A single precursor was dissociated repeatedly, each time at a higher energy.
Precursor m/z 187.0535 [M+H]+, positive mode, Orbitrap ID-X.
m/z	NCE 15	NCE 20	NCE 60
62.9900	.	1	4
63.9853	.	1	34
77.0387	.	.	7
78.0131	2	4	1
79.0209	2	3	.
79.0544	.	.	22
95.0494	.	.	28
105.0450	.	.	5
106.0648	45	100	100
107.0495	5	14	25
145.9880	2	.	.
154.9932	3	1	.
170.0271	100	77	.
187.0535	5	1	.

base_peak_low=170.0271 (C7H8NO2S+); base_peak_high=106.0648 (C7H8N+)
Fragments	170.0271 C7H8NO2S+, 106.0648 C7H8N+, 79.0544 C6H7+, 63.9853 H2NOS+
Formula	C7H10N2O2S
Class	Benzene and substituted derivatives / Benzenesulfonamides
Name	mafenide
Smiles	NCc1ccc(S(N)(=O)=O)cc1
